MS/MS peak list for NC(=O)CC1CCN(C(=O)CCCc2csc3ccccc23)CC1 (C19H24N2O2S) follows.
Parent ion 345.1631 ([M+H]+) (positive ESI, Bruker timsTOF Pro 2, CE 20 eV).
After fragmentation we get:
345.164  100
143.119  89
203.053  50
126.092  20
185.043  3
175.058  3
125.108  2
